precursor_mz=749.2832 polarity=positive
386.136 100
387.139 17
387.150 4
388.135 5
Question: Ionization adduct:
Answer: [2M+Na]+
Question: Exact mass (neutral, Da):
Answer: 363.1462
Question: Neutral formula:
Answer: C17H22ClN5O2
Question: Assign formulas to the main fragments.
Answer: 386.136 C17H22ClN5NaO2+
Question: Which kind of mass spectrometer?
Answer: Bruker timsTOF Pro 2
Question: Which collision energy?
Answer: 20 eV
Question: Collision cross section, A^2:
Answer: 269.2
